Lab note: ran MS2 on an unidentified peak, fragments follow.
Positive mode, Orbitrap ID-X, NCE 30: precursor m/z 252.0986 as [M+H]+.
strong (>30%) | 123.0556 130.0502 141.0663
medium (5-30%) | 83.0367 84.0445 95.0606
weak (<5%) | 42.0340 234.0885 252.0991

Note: [M+H]+ assumed; M = 252.0986 - 1.0073 = 251.0913 Da.
Candidates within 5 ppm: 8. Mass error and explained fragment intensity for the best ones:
C8H14FN3O5 -1.7 ppm, 62%
C11H13N3O4 +2.9 ppm, 100%
C9H15F2N3OS +3.7 ppm, 72%
C9H18NO5P -3.7 ppm, 24%
C10H18ClNO4 -4.4 ppm, 24%
C9H15F2N3OS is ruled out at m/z 141.0663, a fragment that C11H13N3O4 explains as C6H9N2O2+.
With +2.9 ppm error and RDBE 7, C11H13N3O4 fits the fragments better than the alternatives.
Proposed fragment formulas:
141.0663 C6H9N2O2+, loss of C5H5NO2
130.0502 C5H8NO3+, loss of C6H6N2O
123.0556 C6H7N2O+, loss of C5H7NO3
95.0606 C5H7N2+, loss of C6H7NO4
84.0445 C4H6NO+, loss of C7H8N2O3
83.0367 C4H5NO+, loss of C7H9N2O3
42.0340 C2H4N+, loss of C9H10N2O4
With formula C11H13N3O4, the structure that explains the spectrum is Cc1cc(=O)c(COC(=O)C2CNC(=O)C2)n[nH]1.
